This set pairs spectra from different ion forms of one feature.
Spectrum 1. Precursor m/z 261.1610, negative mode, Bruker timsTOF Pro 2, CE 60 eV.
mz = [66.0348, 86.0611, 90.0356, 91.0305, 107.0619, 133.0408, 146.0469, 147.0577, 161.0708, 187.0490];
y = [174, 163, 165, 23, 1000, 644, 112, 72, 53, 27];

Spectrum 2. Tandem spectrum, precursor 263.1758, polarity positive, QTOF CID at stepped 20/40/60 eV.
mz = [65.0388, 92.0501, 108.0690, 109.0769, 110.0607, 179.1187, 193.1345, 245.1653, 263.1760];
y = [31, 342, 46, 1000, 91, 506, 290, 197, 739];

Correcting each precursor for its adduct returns 262.1683 from 261.1610 as [M-H]-; 262.1685 from 263.1758 as [M+H]+.
1. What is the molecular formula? C15H22N2O2
2. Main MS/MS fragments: from the [M+H]+ precursor, 245.1653 C15H21N2O+, 193.1345 C11H17N2O+, 179.1187 C10H15N2O+, 109.0769 C6H9N2+, 92.0501 C6H6N+
3. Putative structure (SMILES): CCCCC(=O)Nc1cccc(NC(=O)C(C)C)c1
